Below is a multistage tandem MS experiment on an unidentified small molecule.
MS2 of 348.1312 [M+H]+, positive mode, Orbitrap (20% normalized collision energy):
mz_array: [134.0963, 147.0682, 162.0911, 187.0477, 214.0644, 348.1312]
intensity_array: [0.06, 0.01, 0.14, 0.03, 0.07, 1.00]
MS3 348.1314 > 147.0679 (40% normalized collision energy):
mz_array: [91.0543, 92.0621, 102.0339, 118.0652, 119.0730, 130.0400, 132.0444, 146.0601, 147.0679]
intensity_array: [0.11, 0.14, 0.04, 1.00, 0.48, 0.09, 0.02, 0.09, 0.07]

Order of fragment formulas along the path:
C18H17F3N3O+ -(C9H8F3N2)-> C9H9NO+
Question: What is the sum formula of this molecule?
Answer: C18H16F3N3O
Question: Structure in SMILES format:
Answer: Cc1cc(C)cc(NC(=O)Cn2c(C(F)(F)F)nc3ccccc32)c1
